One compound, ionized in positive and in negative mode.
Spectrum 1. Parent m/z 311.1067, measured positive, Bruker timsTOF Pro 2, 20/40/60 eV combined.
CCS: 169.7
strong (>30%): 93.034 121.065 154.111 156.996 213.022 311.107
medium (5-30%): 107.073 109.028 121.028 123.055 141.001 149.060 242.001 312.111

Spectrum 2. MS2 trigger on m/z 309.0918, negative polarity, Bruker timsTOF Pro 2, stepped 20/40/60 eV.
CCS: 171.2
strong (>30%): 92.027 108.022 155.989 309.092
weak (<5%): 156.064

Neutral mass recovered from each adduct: 310.0994 from 311.1067 as [M+H]+; 310.0991 from 309.0918 as [M-H]-.
{"formula": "C14H18N2O4S", "fragments": "from the [M+H]+ precursor, 156.996 C6H5O3S+, 154.111 C8H14N2O+, 141.001 C6H5O2S+, 123.055 C6H7N2O+, 93.034 C6H5O+", "smiles": "c1(S(=O)(=O)C(C)c2nc(C(C)(C)C)no2)ccc(O)cc1", "name": "4-[1-(3-tert-butyl-1,2,4-oxadiazol-5-yl)ethanesulfonyl]phenol"}
